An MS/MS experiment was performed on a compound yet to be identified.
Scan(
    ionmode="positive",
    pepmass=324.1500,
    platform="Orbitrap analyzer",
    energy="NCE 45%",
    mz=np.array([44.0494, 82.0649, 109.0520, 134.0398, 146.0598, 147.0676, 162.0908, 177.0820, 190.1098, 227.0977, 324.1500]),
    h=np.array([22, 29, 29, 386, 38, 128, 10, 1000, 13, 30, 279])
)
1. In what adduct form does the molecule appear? [M+H]+
2. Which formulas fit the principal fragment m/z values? 177.0820 C10H10FN2+; 147.0676 C9H9NO+; 134.0398 C8H5FN+
3. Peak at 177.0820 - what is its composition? C10H10FN2+
4. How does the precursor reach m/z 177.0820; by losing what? C9H9NO
5. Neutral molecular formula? C19H18FN3O
6. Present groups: tertiary amine, nitrile, benzene ring, pyridine, piperidine, aryl fluoride
7. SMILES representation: N#Cc1ccc(CN2CC3CC(C2)c2cccc(=O)n2C3)c(F)c1
